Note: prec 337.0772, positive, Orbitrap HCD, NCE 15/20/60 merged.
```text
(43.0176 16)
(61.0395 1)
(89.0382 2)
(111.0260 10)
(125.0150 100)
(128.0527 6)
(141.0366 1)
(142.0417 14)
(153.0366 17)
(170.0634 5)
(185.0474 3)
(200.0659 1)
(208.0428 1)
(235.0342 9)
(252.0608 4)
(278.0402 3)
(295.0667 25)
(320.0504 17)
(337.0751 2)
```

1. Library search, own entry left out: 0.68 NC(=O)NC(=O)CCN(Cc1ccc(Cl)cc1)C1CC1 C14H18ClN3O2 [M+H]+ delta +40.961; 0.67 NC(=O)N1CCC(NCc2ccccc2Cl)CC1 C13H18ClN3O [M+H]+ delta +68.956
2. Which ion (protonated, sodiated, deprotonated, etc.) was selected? [M+H]+
3. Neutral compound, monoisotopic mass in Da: 336.0699
4. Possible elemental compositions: C16H17ClN2O2S (0.0 ppm), C16H14ClF5 (-1.5 ppm), C8H12F4N4O6 (+1.9 ppm), C17H9F5N2 (+4.0 ppm); 55 CHNOPSFCl formulas within 5 ppm
5. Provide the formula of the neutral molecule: C16H17ClN2O2S
6. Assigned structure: c1cc(CCNC(=O)NCc2ccc(Cl)cc2)sc1C(C)=O
